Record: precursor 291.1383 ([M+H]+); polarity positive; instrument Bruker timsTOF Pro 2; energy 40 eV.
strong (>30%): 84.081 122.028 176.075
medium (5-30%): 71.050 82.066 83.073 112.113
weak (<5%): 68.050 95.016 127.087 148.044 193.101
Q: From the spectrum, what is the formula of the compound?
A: C12H22N2O4S
Q: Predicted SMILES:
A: CCS(=O)(=O)N1CCC(NC(=O)C2CCCO2)CC1
